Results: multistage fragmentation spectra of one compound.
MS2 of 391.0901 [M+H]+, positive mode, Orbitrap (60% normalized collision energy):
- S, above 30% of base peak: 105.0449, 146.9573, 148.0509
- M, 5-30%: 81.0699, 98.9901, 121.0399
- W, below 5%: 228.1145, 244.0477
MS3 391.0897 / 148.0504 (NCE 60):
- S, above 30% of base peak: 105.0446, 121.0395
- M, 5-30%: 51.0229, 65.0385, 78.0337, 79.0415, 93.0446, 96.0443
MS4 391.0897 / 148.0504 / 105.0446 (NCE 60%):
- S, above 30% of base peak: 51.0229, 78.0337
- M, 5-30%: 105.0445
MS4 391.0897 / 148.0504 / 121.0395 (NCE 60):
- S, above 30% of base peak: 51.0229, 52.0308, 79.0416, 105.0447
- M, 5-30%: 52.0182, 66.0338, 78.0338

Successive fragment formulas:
C17H19N4O3S2+, minus C10H13NO2S2 gives C7H6N3O+, minus CHNO gives C6H5N2+
C17H19N4O3S2+, minus C10H13NO2S2 gives C7H6N3O+, minus CHN gives C6H5N2O+
Provide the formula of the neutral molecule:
C17H18N4O3S2
SMILES:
n1c(-c2cccnc2)noc1C1(NS(=O)(=O)c2cccs2)CCCCC1
